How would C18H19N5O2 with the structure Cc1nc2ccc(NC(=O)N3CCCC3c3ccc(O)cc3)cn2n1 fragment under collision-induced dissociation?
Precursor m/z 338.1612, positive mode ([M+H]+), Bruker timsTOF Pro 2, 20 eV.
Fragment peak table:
+++ (over 30%): 164.108 [C10H14NO+],175.062 [C8H7N4O+],338.162 [C18H20N5O2+]. ++ (5 to 30%): 147.081 [C10H11O+].
Ion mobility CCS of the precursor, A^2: 184.9
